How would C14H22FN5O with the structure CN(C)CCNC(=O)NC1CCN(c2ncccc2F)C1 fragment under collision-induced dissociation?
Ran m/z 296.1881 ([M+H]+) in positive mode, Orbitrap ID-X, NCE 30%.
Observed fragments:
intermediate | 72.081 [C4H10N+]	89.107 [C4H13N2+]	165.082 [C9H10FN2+]	182.109 [C9H13FN3+]	208.088 [C10H11FN3O+]	251.130 [C12H16FN4O+]
dominant | 115.087 [C5H11N2O+]
